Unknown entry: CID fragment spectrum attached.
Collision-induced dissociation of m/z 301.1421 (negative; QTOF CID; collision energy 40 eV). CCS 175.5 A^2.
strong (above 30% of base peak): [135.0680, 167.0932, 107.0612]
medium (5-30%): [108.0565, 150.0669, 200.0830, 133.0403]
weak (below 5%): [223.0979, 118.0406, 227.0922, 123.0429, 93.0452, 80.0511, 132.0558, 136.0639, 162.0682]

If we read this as [M-H]-, the neutral should be 301.1421 + 1.0073 = 302.1494 Da.
Formula: C14H18N6O2, +0.8 ppm, RDBE 9 (one of 30 candidates at 10 ppm).
Breaking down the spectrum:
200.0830 C11H10N3O-, loss of C3H7N3O
167.0932 C7H11N4O-, loss of C7H6N2O
150.0669 C7H8N3O-, loss of C7H9N3O
135.0680 C6H7N4-, loss of C8H10N2O2
133.0403 C7H5N2O-, loss of C7H12N4O
108.0565 C5H6N3-, loss of C9H11N3O2
107.0612 C6H7N2-, loss of C8H10N4O2
Which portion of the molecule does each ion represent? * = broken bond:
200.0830 *C1CN(C(=O)c2cc(C3CC3)[nH]n2)CC1*
167.0932 *N1CC(OC)C(c2c[nH]nn2)C1
150.0669 *N(*)C(=O)c1cc(C2CC2)[nH]n1
135.0680 *C1CN(*)CC1c1c[nH]nn1
So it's COC1CN(C(=O)c2cc(C3CC3)[nH]n2)CC1c1c[nH]nn1, which fits C14H18N6O2.
